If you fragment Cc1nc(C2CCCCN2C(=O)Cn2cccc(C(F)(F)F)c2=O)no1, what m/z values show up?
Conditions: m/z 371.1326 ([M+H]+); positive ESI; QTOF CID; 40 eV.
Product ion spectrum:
peak_list = [(84.0812, 0.653, "C5H10N+"), (146.0215, 0.062, "C6H3F3N+"), (148.0376, 0.410, "C6H5F3N+"), (168.1141, 0.137), (176.0324, 1.000, "C7H5F3NO+"), (204.0274, 0.498, "C8H5F3NO2+")]
CCS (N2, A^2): 170.9
